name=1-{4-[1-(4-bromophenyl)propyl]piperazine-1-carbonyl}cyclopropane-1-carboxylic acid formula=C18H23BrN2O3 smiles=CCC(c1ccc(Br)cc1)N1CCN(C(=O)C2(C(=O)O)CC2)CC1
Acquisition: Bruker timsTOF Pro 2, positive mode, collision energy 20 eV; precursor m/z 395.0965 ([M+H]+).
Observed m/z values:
87.093: 4% <C4H11N2+>; 155.118: 7% <C8H15N2O+>; 168.965: 13% <C7H6Br+>; 181.098: 8% <C9H13N2O2+>; 196.996: 55% <C9H10Br+>; 199.108: 100% <C9H15N2O3+>; 395.097: 17% <C18H24BrN2O3+>
CCS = 185.6
